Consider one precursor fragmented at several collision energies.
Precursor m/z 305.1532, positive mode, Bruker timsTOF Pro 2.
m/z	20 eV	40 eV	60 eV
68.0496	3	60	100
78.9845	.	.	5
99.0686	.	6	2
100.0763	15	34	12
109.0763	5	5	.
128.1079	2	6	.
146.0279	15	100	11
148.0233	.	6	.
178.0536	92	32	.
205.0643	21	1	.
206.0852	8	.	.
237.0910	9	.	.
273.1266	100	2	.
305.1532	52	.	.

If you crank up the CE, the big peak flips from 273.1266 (C12H21N2O3S+) to 68.0496 (C4H6N+).
- What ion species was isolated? [M+H]+
- What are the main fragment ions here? 273.1266 C12H21N2O3S+; 205.0643 C7H13N2O3S+; 178.0536 C6H12NO3S+; 146.0279 C5H8NO2S+; 100.0763 C5H10NO+; 68.0496 C4H6N+
- What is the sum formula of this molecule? C13H24N2O4S
- What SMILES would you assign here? COC1CC(C(=O)N(C)CC2CCC2)N(S(C)(=O)=O)C1
